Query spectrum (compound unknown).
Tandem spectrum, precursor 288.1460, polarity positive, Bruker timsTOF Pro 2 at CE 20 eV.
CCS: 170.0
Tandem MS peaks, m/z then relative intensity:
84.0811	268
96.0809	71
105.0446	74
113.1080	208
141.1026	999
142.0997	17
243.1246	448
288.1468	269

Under [M+H]+, neutral M equals 288.1460 - 1.0073 = 287.1387 Da.
18 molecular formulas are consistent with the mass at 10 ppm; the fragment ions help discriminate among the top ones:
C14H17N5O2 +1.7 ppm, 100%
C11H18FN5O3 -2.2 ppm, 100%
C12H22N3O3P -4.0 ppm, 100%
Tie-break: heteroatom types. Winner C14H17N5O2 (+1.7 ppm, RDBE 9); runner-up C11H18FN5O3 needs more element kinds.
Breaking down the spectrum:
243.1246 C13H15N4O+, loss of formamide (or NH3 + CO) (CH3NO)
141.1026 C7H13N2O+, loss of C7H5N3O
113.1080 C6H13N2+, loss of C8H5N3O2
96.0809 C6H10N+, loss of C8H8N4O2
84.0811 C5H10N+, loss of C9H8N4O2; tetrahydropyridinium (piperidine type)
Candidate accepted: c1(CN2CCCCC2C(N)=O)nc(-c2cccnc2)no1, C14H17N5O2.
Stereo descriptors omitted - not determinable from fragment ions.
